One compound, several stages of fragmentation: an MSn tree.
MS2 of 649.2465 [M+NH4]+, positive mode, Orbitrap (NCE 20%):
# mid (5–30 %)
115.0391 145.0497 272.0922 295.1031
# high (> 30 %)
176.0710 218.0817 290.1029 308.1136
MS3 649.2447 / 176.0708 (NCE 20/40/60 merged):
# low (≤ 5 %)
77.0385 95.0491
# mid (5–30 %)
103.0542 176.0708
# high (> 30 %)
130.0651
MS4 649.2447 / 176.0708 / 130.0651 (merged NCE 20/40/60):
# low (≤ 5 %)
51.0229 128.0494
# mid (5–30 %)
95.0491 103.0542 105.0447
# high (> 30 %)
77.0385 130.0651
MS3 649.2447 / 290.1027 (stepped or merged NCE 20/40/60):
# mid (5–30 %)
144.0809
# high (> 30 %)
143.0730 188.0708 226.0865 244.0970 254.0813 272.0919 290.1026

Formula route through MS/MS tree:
C27H41N2O16+, minus C17H31NO14 gives C10H10NO2+, minus CH2O2 gives C9H8N+
C27H41N2O16+, minus C12H25NO11 gives C15H16NO5+
- Which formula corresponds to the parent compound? C27H37NO16
- To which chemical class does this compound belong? Organoheterocyclic compounds > Indoles and derivatives > Indolyl carboxylic acids and derivatives
- Structure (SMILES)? O=C(O)Cc1cn(C2OCC(OC3OC(CO)C(O)C(O)C3O)C(O)C2OC2OC(CO)C(O)C(O)C2O)c2ccccc12
